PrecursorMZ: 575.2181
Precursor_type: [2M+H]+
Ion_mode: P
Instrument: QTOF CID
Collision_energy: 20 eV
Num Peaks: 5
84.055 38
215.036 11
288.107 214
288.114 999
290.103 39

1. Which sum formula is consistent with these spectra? C10H17N5O3S
2. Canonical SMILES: [nH]1cc(NC(=O)NC2CCN(S(C)(=O)=O)CC2)cn1
